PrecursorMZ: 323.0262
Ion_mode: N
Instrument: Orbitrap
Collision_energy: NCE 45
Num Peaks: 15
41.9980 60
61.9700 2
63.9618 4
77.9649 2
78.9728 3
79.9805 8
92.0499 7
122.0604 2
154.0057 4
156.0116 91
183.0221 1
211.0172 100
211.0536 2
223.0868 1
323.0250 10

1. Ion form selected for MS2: [M-H]-
2. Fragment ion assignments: 92.0499 C6H6N-, 79.9805 H2NO2S-, 63.9618 O2S-, 41.9980 CNO-
3. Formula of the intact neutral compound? C14H13ClN2O3S
4. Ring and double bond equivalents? 9
5. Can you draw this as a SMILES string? NS(=O)(=O)c1ccc(CNC(=O)c2ccccc2Cl)cc1
